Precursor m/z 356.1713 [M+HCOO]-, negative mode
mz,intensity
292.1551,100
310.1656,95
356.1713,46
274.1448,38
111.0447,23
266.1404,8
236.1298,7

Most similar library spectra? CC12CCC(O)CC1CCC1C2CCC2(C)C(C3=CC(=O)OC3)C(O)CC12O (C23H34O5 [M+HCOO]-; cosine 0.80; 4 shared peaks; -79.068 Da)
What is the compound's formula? C16H25NO5
Predicted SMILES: OC1CC(C(=O)NC2C3CCCOC3C2(C)C)=CC(O)C1O
Instrument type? Bruker timsTOF Pro 2
Which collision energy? 20 eV
CCS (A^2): 183.5
